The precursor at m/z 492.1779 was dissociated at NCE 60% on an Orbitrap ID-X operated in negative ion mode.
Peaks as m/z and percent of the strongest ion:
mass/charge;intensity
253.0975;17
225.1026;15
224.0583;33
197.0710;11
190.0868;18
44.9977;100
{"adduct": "[M+HCOO]-", "precursor_ion": "C26H26N3O7-", "fragments": "253.0975 C15H13N2O2-, 225.1026 C14H13N2O-", "formula": "C25H25N3O5", "groups": "lactam; methoxy; urea; benzene ring", "smiles": "CCN1C(=O)c2cc(NC(=O)NCc3ccc(OC)c(OC)c3)ccc2Oc2ccccc21"}
